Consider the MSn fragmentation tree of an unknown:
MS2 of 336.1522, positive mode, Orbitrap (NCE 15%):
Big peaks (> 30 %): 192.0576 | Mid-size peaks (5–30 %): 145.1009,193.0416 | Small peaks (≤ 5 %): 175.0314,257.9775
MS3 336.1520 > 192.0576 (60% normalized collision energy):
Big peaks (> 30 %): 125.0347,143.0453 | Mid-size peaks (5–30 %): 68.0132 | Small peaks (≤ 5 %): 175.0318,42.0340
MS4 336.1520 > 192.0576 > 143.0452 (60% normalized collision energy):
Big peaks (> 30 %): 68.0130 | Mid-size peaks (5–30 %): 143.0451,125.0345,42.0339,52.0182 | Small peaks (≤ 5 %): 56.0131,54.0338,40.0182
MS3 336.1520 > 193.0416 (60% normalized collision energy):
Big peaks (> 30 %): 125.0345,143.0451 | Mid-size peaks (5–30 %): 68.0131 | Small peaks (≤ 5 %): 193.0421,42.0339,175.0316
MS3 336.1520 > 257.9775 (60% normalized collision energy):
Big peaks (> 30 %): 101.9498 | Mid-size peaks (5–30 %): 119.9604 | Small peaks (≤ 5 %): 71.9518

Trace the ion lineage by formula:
C17H20F2N3O2+ -(C11H12)-> C6H8F2N3O2+
C17H20F2N3O2+ -(C8H14FN)-> C9H6FN2O2+
Which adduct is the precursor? [M+H]+. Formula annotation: C17H19F2N3O2. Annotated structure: Cn1nc(C(=O)NC2(C)CCCc3ccccc32)cc1OC(F)F.
